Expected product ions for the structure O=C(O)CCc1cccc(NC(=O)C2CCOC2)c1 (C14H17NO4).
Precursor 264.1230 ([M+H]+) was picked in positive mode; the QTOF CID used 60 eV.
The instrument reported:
strong (>30%): 148.0765 130.0661 128.0503 120.0820 106.0661 103.0551 77.0398
medium (5-30%): 143.0732 133.0541 132.0451 119.0732 118.0649 117.0583 107.0506 104.0496 94.0660 93.0574 91.0554 79.0549
weak (<5%): 93.0711
